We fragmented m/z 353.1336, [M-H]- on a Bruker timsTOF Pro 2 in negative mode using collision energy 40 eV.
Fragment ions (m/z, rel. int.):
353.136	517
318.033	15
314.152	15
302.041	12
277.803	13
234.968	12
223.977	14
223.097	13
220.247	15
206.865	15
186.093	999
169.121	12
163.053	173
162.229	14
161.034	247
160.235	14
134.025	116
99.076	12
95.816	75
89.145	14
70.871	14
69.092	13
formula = C17H23FN2O3S
smiles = O=S(C)(=O)NC1CCN(C(=O)C2(c3ccccc3F)CCCC2)C1
